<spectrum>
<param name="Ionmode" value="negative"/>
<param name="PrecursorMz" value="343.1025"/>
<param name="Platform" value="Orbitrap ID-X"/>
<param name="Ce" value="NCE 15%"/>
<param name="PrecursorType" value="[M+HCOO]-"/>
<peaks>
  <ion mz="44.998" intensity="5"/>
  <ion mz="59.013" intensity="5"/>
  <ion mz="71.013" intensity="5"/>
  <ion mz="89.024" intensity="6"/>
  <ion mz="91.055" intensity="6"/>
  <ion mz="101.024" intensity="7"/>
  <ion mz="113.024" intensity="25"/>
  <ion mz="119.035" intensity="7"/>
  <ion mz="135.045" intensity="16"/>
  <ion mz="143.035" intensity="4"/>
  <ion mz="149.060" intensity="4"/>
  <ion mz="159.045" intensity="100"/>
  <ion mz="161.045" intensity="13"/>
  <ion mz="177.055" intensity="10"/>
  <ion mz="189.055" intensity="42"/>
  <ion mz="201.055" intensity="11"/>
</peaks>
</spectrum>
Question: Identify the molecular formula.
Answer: C14H18O7
Question: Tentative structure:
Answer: O=C(Cc1ccccc1)OC1C(O)OC(CO)C(O)C1O
